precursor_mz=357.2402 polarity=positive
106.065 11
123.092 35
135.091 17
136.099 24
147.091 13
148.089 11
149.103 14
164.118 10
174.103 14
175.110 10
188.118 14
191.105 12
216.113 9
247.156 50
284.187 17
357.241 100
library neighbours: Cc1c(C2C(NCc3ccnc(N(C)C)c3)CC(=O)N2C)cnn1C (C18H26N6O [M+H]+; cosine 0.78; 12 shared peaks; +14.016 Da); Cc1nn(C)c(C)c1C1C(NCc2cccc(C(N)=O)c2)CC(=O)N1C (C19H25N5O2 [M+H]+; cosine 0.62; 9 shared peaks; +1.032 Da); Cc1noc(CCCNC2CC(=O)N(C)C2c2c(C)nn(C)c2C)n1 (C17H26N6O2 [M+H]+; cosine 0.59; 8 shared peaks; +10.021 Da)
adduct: [M+H]+
neutral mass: 356.2325
formula: C19H28N6O
fragments: 284.187 C16H22N5+, 247.156 C13H19N4O+, 136.099 C8H12N2+, 135.091 C8H11N2+, 123.092 C7H11N2+
smiles: Cc1nn(C)c(C)c1C1C(NCc2ccnc(N(C)C)c2)CC(=O)N1C
instrument: Bruker timsTOF Pro 2
collision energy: stepped 20/40/60 eV
ccs: 189.8
